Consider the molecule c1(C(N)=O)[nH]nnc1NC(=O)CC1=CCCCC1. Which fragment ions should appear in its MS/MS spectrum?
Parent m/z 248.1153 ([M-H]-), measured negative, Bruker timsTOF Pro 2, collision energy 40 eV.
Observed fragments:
163.089 47
126.041 686 C3H4N5O-
121.066 75 C8H9O-
118.066 23 C8H8N-
96.045 36 C5H6NO-
93.034 41 C6H5O-
83.036 999 C2H3N4-
82.017 45
CCS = 168.7
